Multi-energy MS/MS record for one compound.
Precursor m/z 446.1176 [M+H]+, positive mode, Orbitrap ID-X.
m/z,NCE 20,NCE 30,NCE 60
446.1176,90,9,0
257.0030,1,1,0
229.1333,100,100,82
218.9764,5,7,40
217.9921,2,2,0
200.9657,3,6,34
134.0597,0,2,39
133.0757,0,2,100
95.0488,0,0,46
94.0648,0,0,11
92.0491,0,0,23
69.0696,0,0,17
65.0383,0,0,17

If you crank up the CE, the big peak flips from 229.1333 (C14H17N2O+) to 133.0757 (C8H9N2+).
Major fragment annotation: 229.1333 C14H17N2O+, 200.9657 C6H6BrN2O+, 134.0597 C8H8NO+, 133.0757 C8H9N2+, 95.0488 C6H7O+, 94.0648 C6H8N+, 92.0491 C6H6N+, 69.0696 C5H9+. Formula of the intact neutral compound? C20H24BrN5O2. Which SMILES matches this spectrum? c1(C)c(Br)c(C(=O)NN=C(C)c2ccc(NC(=O)C3CCCC3)cc2)nn1C. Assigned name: N-(4-{N-[(4-bromo-1,5-dimethyl-1H-pyrazol-3-yl)carbonyl]ethanehydrazonoyl}phenyl)cyclopentanecarboxamide.
